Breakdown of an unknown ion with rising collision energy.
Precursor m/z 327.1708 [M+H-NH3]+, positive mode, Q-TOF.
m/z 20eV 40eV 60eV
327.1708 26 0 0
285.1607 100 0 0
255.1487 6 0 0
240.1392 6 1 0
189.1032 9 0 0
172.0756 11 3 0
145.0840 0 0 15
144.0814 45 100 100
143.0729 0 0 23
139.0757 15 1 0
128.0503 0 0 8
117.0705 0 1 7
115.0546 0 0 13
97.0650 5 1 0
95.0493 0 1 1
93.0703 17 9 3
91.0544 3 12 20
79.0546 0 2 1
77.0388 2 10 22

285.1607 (C17H21N2O2+) rules the low-energy spectrum, and 144.0814 (C10H10N+) rules the high-energy one.
{"formula": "C19H25N3O3", "smiles": "C1COCCC1C(CC(N)=O)NC(=O)Cn1cc(C)c2ccccc21"}
